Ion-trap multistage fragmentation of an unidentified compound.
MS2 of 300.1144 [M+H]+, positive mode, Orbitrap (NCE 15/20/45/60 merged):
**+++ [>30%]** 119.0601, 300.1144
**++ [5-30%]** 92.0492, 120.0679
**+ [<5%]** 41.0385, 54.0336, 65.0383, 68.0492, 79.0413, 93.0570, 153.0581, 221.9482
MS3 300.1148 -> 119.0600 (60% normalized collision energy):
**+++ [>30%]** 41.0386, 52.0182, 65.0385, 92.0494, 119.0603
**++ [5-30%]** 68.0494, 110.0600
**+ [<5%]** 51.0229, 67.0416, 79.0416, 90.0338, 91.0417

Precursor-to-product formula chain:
C16H15FN3O2+ -(C9H8FNO2)-> C7H7N2+
Q: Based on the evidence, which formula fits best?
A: C16H14FN3O2
Q: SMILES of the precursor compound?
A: O=C(c1ccnc(C2CC2)n1)N1CCOc2cccc(F)c21
